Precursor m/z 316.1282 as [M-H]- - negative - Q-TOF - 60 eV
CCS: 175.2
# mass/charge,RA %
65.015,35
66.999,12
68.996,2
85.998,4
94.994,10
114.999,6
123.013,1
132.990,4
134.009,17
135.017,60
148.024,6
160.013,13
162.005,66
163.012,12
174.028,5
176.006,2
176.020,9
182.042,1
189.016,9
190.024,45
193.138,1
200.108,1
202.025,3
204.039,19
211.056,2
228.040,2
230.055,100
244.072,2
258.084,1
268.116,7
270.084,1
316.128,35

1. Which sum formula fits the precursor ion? C14H17F3N3O2-
2. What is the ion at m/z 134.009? C4HF3N2-
3. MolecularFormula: C14H18F3N3O2
4. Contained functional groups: amide, pyrrolidine, pyrazole, trifluoromethyl
5. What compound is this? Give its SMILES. O=C(c1cc(C(F)(F)F)n[nH]1)N1CCC(C2CCOCC2)C1
6. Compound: 5-[3-(oxan-4-yl)pyrrolidine-1-carbonyl]-3-(trifluoromethyl)-1H-pyrazole
